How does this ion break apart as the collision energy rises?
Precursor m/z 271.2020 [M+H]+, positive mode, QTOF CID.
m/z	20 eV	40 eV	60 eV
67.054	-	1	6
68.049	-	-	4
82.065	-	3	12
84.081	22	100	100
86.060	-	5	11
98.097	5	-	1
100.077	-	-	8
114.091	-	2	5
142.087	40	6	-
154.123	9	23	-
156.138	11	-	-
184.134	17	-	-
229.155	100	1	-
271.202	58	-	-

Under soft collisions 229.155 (C11H21N2O3+) leads; under hard collisions 84.081 (C5H10N+) leads.
FORMULA	C14H26N2O3
SMILES	C1CN(C2CCN(C(=O)COC(C)C)C2C)CCO1
